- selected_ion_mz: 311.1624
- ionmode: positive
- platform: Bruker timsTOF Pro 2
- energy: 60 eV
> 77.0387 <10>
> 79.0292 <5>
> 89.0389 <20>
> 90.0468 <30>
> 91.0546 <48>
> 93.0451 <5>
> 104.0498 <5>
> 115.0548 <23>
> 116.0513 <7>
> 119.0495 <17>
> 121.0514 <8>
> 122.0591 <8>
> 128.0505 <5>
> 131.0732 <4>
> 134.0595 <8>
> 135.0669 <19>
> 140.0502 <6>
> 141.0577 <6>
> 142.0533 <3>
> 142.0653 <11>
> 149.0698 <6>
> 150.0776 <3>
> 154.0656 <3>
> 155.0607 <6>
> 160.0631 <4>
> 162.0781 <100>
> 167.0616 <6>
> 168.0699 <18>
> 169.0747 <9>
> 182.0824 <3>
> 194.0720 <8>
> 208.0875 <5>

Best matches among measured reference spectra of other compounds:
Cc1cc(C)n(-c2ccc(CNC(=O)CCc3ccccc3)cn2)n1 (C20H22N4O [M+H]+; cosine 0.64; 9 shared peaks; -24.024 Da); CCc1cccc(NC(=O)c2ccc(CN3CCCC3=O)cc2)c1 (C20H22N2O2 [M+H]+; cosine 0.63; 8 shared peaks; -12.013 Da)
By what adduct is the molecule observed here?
[M+H]+
Which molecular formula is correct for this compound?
C16H18N6O
Formula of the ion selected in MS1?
C16H19N6O+
What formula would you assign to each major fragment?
162.0781 C7H8N5+; 91.0546 C7H7+; 90.0468 C7H6+
Structure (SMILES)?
CCNC(=O)c1cccc(CNc2ccc3nc(C)nn3n2)c1
